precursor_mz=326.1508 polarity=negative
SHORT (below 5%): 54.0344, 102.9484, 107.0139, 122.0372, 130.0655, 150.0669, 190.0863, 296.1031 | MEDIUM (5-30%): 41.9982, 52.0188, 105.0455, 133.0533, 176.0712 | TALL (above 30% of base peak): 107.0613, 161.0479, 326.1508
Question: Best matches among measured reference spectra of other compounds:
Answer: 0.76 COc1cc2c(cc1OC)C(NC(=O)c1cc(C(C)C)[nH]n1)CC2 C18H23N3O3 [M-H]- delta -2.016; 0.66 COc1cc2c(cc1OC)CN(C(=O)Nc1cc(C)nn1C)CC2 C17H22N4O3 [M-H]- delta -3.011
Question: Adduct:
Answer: [M-H]-
Question: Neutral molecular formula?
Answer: C18H21N3O3
Question: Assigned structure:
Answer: COc1cc2c(cc1OC)C(NC(=O)c1n[nH]c3c1CCC3)CC2
Question: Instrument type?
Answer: Orbitrap ID-X, MSn scans merged into one pseudo-MS2
Question: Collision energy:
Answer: stepped or merged NCE 20/40/45/60
